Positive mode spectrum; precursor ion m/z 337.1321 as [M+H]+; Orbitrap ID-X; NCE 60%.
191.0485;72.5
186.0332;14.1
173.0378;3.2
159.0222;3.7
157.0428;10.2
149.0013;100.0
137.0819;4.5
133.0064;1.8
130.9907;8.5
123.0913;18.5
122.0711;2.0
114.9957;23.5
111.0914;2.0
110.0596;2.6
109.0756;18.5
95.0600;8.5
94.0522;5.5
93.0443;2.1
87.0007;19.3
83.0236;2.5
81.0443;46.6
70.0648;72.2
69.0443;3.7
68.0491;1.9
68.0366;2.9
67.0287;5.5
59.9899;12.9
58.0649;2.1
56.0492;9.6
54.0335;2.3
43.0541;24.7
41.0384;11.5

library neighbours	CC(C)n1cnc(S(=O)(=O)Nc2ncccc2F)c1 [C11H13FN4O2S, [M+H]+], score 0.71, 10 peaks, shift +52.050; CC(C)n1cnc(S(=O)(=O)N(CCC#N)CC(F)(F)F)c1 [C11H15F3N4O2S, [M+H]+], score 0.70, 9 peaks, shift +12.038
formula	C15H20N4O3S
fragments	186.0332 C6H8N3O2S+, 123.0913 C7H11N2+, 114.9957 C3H3N2OS+, 109.0756 C6H9N2+, 87.0007 C2H3N2S+, 59.9899 CH2NS+, 43.0541 C3H7+, 41.0384 C3H5+
groups	sulfonamide; pyridine; imidazole
smiles	Cc1cc(OC2CN(S(=O)(=O)c3cn(C(C)C)cn3)C2)ccn1
name	2-methyl-4-[(1-{[1-(propan-2-yl)-1H-imidazol-4-yl]sulfonyl}azetidin-3-yl)oxy]pyridine
